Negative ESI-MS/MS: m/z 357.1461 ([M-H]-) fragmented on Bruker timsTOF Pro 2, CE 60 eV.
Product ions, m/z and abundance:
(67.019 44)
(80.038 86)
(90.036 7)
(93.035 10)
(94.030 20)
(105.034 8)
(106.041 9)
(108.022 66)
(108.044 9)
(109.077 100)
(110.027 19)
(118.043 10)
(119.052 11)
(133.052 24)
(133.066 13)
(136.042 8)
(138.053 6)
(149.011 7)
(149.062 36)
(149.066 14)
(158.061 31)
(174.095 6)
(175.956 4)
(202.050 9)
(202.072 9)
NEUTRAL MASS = 358.1529
PRECURSOR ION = C19H21N2O5-
FORMULA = C19H22N2O5
GROUPS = amide, benzene ring, furan
NAME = N-[1-(3,4-dihydro-2H-1,5-benzodioxepin-7-yl)ethyl]-2-[(furan-3-yl)formamido]propanamide
SMILES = CC(NC(=O)c1ccoc1)C(=O)NC(C)c1ccc2c(c1)OCCCO2
